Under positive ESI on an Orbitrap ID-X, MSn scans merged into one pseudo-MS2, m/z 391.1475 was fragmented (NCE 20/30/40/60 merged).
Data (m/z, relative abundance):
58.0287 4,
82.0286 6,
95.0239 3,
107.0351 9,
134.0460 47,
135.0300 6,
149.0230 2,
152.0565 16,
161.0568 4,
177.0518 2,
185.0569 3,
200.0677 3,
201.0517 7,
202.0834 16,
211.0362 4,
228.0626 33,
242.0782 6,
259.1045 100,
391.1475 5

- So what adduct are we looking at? [M+H]+
- Give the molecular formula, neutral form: C15H18N8O5
- Substructures: amide, alcohol, imidazole, pyrazole, pyrimidine
- Compound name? Regadenoson
- Please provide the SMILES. C1(n2cnc3c(N)nc(-n4cc(C(=O)NC)cn4)nc32)OC(CO)C(O)C1O
